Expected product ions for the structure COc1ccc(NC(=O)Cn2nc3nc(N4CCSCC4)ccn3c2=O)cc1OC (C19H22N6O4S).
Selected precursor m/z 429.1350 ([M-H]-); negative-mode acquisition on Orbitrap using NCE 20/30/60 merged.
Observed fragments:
dominant (above 30% of base peak): 135.066
intermediate (5-30%): 41.998 [CNO-] 92.025 93.045 195.069 369.130 [C17H17N6O4-] 429.133 [C19H21N6O4S-]
minor (below 5%): 67.029 134.072 137.047 149.011 174.053 250.075 [C10H12N5OS-] 326.123 371.104 386.127
